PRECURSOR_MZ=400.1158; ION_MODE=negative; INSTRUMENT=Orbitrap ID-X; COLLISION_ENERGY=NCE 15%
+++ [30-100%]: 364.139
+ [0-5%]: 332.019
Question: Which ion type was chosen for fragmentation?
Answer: [M+Cl]-
Question: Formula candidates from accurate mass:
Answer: C17H18F3N5O (+0.1 ppm), C9H25F2N7O2S2 (-4.2 ppm), C14H24F5NO2S (+4.4 ppm); 36 CHNOPSFCl formulas within 5 ppm
Question: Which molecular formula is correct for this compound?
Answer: C17H18F3N5O
Question: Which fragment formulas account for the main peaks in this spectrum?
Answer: 364.139 C17H17F3N5O-
Question: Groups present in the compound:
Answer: amide; tertiary amine; benzene ring; piperazine; pyrimidine; trifluoromethyl
Question: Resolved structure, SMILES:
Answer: CN1CCN(c2ncc(NC(=O)c3ccc(C(F)(F)F)cc3)cn2)CC1
